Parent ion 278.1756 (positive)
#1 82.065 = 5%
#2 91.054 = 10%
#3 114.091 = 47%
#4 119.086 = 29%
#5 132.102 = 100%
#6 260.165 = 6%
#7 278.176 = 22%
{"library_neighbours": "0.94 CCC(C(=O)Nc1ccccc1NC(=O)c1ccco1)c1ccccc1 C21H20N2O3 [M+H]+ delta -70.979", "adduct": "[M+H]+", "formula": "C16H23NO3", "precursor_ion": "C16H24NO3+", "rdbe": "6", "smiles": "C1(CO)CC(OC)CN1C(=O)C(CC)c1ccccc1", "instrument": "Orbitrap ID-X", "collision_energy": "NCE 20%"}
